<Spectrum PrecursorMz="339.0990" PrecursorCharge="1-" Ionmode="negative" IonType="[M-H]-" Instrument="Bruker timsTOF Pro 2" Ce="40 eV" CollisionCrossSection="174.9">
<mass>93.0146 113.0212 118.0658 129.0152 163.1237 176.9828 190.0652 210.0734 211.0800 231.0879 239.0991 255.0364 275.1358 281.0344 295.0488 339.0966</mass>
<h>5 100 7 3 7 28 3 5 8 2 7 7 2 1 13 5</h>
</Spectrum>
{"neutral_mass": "340.1057", "formula": "C16H18F2N2O2S", "fragments": "295.0488 C14H11F2NO2S-; 176.9828 C6H3F2O2S-; 113.0212 C6H3F2-", "groups": "tertiary amine; aniline nitrogen; sulfonamide; benzene ring; aryl fluoride", "smiles": "Cc1ccc(CN(C)C)cc1NS(=O)(=O)c1cccc(F)c1F"}
